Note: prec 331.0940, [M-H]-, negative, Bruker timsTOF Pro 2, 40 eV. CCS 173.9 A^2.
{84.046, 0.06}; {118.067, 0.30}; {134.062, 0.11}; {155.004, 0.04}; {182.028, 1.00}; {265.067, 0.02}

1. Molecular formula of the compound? C14H18F2N2O3S
2. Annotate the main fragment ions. 182.028 C8H8NO2S-; 118.067 C8H8N-; 84.046 C4H6NO-
3. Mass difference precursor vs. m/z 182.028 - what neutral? C6H9F2NO
4. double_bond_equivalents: 6
5. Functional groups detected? lactam; sulfone; aniline nitrogen; benzene ring
6. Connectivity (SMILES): S(=O)(=O)(c1ccc(NC(C)CN2CCCC2=O)cc1)C(F)F
